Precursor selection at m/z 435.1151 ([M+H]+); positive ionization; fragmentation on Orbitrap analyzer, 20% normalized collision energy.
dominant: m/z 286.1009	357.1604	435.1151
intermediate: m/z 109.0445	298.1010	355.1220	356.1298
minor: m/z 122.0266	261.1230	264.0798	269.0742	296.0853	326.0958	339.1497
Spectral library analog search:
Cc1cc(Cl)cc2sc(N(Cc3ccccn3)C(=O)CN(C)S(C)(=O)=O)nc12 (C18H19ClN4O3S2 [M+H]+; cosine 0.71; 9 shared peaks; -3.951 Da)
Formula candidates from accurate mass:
C17H21F6O4P (-0.8 ppm), C15H26F3N2O3PS2 (+0.8 ppm), C19H22N4O4S2 (-1.0 ppm); 147 CHNOPSFCl formulas within 5 ppm
Give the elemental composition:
C19H22N4O4S2
Identify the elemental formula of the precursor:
C19H23N4O4S2+
Rings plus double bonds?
11
Write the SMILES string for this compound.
CCOc1cccc2sc(N(Cc3ccccn3)C(=O)CN(C)S(C)(=O)=O)nc12
